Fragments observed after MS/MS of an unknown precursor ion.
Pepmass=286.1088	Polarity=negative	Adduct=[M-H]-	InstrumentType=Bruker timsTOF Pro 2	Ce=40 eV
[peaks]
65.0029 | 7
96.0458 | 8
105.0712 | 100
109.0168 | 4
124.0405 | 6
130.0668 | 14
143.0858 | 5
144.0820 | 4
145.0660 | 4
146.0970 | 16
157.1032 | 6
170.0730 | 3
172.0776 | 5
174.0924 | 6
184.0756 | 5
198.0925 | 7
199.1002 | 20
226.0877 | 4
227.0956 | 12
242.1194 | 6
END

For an [M-H]- ion, the uncharged species has mass 286.1088 + 1.0073 = 287.1161 Da.
Candidate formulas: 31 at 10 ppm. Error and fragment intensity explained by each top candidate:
C16H17NO4 +1.1 ppm, 100%
C10H18N5O3P +4.7 ppm, 99%
C9H14FN7O3 +6.5 ppm, 100%
C14H14FN5O -7.5 ppm, 98%
Rather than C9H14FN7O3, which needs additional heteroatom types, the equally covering C16H17NO4 is selected (+1.1 ppm, RDBE 9).
Fragment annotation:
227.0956 C14H13NO2-, loss of C2H3O2
199.1002 C13H13NO-, loss of C3H3O3
198.0925 C13H12NO-, loss of C3H4O3
146.0970 C10H12N-, loss of C6H4O4
130.0668 C9H8N-, loss of C7H8O4
124.0405 C6H6NO2-, loss of C10H10O2
105.0712 C8H9-, loss of C8H7NO4
96.0458 C5H6NO-, loss of C11H10O3
65.0029 C4HO-, loss of C12H15NO3
Structural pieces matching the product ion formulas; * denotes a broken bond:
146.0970 *N(C)Cc1cc(C)ccc1C
124.0405 *c1coc(C(=O)N(*)C)c1
105.0712 *c1cc(C)ccc1C
65.0029 *c1coc(*)c1
Result: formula C16H17NO4, SMILES Cc1ccc(C)c(CN(C)C(=O)c2cc(C(=O)O)co2)c1
